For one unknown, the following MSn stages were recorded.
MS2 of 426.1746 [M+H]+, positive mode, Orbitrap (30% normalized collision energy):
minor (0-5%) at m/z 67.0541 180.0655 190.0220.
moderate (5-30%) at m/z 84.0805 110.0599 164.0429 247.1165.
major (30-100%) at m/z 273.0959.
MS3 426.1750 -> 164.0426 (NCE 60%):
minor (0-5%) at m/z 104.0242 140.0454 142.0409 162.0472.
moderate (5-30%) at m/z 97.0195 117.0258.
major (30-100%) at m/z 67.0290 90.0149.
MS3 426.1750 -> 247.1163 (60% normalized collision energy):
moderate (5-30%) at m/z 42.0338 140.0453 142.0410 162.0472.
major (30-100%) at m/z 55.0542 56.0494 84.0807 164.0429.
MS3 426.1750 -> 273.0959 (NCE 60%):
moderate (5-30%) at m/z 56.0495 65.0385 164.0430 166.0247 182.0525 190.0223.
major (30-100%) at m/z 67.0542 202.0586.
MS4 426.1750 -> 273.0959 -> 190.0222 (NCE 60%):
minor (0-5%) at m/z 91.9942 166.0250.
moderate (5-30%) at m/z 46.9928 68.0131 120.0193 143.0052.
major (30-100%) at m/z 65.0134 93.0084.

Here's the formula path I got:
C19H23F3N5O3+ -(C14H18N2O3)-> C5H5F3N3+
C19H23F3N5O3+ -(C9H9NO3)-> C10H14F3N4+
C19H23F3N5O3+ -(C8H11NO2)-> C11H12F3N4O+
1. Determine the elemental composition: C19H22F3N5O3
2. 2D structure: COc1ccc(NC(=O)N2CCC(Nc3cc(C(F)(F)F)ncn3)CC2)cc1OC
